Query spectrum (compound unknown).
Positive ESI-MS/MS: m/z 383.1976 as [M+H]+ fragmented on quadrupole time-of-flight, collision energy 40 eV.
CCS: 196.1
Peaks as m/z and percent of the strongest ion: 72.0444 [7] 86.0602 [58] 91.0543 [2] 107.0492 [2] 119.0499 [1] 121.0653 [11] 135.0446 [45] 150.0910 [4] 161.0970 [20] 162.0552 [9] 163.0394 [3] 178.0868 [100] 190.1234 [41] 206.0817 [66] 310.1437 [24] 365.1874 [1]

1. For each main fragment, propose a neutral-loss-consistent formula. 206.0817 C11H12NO3+, 190.1234 C12H16NO+, 178.0868 C10H12NO2+, 135.0446 C8H7O2+, 86.0602 C4H8NO+
2. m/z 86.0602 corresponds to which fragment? C4H8NO+
3. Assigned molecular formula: C22H26N2O4
4. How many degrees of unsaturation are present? 11
5. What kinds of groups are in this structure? amide, methoxy, benzene ring, pyrrolidine
6. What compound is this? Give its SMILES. COc1ccccc1C1CCN(C(=O)c2ccccc2OCC(=O)N(C)C)C1
7. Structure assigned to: 2-{2-[3-(2-methoxyphenyl)pyrrolidine-1-carbonyl]phenoxy}-N,N-dimethylacetamide
